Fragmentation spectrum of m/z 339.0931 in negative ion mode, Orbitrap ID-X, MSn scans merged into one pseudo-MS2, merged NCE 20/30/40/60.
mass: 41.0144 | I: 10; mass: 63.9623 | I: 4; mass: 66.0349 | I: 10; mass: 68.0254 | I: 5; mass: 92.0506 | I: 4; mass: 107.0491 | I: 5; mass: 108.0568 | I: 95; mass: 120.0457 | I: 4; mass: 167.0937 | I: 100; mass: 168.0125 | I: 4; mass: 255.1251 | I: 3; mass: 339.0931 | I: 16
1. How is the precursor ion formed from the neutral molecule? [M-H]-
2. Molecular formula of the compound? C14H17FN4O3S
3. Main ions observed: 167.0937 C7H11N4O-, 108.0568 C5H6N3-, 107.0491 C5H5N3-, 68.0254 C2H2N3-, 66.0349 C4H4N-
4. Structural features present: sulfonamide; benzene ring; aryl fluoride
5. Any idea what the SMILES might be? O=S(=O)(Cc1ccccc1F)NCC1CCC(c2ncn[nH]2)O1
6. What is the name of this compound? 1-(2-fluorophenyl)-N-{[(2R,5S)-5-(1H-1,2,4-triazol-5-yl)oxolan-2-yl]methyl}methanesulfonamide
